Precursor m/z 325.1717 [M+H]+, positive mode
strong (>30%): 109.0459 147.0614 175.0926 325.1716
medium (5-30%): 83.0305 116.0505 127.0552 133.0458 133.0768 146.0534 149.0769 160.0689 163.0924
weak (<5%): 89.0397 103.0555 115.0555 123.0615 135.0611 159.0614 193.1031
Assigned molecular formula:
C20H21FN2O
Annotated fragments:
175.0926 C12H12F+; 163.0924 C11H12F+; 160.0689 C11H9F+; 149.0769 C10H10F+; 147.0614 C10H8F+; 146.0534 C10H7F+; 133.0458 C9H6F+; 109.0459 C7H6F+
Precursor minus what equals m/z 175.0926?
C8H10N2O
Annotated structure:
N#Cc1ccc(CNCC2(c3ccc(F)cc3)CCOCC2)cc1
Instrument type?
Bruker timsTOF Pro 2
Which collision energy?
stepped 20/40/60 eV
CCS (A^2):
183.6
